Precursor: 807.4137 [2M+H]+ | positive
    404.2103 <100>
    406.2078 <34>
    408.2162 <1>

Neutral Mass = 403.2027
Formula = C22H30ClN3O2
Fragments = 404.2103 C22H31ClN3O2+
Instrument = Bruker timsTOF Pro 2
Collision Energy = 20 eV
Ccs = 279.5
